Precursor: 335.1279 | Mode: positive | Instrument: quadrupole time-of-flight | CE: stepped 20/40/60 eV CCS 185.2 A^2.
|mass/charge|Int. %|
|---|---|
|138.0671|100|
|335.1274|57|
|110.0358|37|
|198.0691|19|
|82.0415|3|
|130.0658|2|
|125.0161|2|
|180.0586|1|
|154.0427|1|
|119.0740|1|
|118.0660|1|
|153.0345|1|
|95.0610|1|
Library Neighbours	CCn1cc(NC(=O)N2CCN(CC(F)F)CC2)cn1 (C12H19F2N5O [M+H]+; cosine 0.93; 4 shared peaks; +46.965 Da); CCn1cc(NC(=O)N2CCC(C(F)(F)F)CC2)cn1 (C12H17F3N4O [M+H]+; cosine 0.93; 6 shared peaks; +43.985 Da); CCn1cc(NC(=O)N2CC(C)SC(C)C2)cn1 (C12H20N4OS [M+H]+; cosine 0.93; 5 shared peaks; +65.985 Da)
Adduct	[M+H]+
Formula	C16H19ClN4O2
Fragments	198.0691 C10H13ClNO+, 138.0671 C6H8N3O+, 110.0358 C4H4N3O+
Rdbe	9
Smiles	c1nn(CC)cc1NC(=O)N1CCOC(c2cccc(Cl)c2)C1
